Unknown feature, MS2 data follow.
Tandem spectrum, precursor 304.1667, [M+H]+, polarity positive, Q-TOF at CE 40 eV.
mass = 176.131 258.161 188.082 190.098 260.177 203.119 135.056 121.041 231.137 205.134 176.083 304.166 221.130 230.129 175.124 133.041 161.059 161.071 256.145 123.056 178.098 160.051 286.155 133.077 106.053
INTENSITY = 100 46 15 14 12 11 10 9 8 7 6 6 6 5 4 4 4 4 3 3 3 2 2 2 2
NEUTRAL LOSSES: CO2 (carbon dioxide) to 260.177, CH2O2 (formic acid (or H2O + CO)) to 258.161
FORMULA: C16H21N3O3
SMILES: O=C(NC1(C(=O)O)CC1)c1ccc(N2CCCCCC2)nc1
